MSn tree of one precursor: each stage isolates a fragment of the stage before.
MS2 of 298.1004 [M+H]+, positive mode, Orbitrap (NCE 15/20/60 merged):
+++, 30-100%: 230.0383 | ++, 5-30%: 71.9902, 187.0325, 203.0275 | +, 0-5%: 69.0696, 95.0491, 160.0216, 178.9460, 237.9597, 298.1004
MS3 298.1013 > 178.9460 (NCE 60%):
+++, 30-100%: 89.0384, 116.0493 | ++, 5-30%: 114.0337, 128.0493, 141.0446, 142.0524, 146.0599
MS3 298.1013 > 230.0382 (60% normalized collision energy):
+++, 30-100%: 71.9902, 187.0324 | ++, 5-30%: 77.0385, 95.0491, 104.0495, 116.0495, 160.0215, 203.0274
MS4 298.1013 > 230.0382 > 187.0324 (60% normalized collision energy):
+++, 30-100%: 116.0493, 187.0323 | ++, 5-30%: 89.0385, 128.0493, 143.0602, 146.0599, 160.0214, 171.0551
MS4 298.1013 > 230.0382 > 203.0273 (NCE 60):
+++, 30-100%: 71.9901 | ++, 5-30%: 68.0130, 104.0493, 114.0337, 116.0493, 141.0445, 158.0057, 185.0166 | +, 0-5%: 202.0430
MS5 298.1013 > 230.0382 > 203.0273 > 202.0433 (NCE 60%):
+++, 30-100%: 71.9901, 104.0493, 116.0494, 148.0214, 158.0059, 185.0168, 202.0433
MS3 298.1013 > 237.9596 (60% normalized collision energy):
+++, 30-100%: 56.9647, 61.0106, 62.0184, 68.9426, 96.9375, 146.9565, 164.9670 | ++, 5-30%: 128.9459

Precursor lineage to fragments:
C16H16N3OS+ -(C5H8)-> C11H8N3OS+ -(CHNO)-> C10H7N2S+
C16H16N3OS+ -(C5H8)-> C11H8N3OS+ -(CHN)-> C10H7N2OS+
FORMULA	C16H15N3OS
SMILES	c1(-c2ccccc2)nsc2c(=O)n(CC=C(C)C)cnc12
